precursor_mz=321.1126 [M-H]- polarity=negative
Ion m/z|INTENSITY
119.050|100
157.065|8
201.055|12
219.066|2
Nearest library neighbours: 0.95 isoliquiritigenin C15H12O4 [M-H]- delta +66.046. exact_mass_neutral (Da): 322.1205. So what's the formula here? C20H18O4. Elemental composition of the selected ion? C20H17O4-. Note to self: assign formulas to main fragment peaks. 201.055 C12H9O3-, 157.065 C11H9O-, 119.050 C8H7O-. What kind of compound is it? Phenylpropanoids and polyketides / Linear 1,3-diarylpropanoids. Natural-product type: Shikimates and Phenylpropanoids > Flavonoids. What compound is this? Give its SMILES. CC1(C)C=Cc2c(ccc(C(=O)C=Cc3ccc(O)cc3)c2O)O1. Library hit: Isobavachromene. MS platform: Orbitrap ID-X. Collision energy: NCE 45.
